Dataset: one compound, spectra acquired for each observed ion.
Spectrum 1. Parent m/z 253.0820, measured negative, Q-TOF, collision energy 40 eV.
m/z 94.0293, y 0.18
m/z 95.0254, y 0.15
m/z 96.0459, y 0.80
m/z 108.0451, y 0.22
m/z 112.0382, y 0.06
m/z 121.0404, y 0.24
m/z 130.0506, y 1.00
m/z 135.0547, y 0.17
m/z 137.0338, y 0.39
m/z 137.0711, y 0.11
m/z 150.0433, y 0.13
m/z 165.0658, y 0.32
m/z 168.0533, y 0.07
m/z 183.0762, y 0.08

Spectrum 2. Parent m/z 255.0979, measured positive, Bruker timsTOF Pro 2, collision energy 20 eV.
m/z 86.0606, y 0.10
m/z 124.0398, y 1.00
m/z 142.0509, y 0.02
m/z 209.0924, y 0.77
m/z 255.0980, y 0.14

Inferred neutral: 254.0893 from 253.0820 as [M-H]-; 254.0906 from 255.0979 as [M+H]+
- Anyone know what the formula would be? C11H14N2O5
- Can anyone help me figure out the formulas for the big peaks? from the [M+H]+ precursor, 209.0924 C10H13N2O3+; 124.0398 C6H6NO2+; 86.0606 C4H8NO+
- Candidate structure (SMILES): CCc1ocnc1C(=O)N1CCOC(C(=O)O)C1
